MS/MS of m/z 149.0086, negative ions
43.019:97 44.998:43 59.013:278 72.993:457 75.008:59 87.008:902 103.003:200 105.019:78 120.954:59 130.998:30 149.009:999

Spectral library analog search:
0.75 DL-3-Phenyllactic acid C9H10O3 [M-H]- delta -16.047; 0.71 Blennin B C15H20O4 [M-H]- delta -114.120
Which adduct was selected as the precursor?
[M-H]-
What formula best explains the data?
C4H6O6
Marker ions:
59.013 = acetate or sugar cross-ring ion
Which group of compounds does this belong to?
Carbohydrates and carbohydrate conjugates
Detected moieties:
carboxylic acid; alcohol
Connectivity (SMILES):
O=C(O)C(O)C(O)C(=O)O
Name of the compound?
Tartaric acid
Has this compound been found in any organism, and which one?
Punica granatum, Vitis vinifera and others
MS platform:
Orbitrap ID-X
Which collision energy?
NCE 20%
